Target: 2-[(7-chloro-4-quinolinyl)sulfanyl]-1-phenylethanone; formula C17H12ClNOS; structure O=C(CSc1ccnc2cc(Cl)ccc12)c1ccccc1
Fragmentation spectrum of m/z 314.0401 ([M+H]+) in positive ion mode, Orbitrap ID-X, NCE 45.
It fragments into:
+++ (>30%): 194.990 | ++ (5-30%): 91.054 [C7H7+]; 105.033 [C7H5O+]; 135.026 [C8H7S+]; 207.998 [C10H7ClNS+]; 209.006; 314.040 [C17H13ClNOS+] | + (<5%): 195.998 [C9H7ClNS+]
